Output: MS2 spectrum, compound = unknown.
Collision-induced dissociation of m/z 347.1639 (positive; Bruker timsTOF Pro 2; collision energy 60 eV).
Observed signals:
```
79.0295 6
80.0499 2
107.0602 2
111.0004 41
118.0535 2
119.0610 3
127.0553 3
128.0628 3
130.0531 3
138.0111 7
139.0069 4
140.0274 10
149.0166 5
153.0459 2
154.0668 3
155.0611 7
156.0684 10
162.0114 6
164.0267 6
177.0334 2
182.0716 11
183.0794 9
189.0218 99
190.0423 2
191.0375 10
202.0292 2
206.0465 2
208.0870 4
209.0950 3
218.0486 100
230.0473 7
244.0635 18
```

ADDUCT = [M+H]+
FORMULA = C18H23ClN4O
SMILES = CN(CCO)C1CCN(c2ccc(-c3ccccc3Cl)nn2)CC1
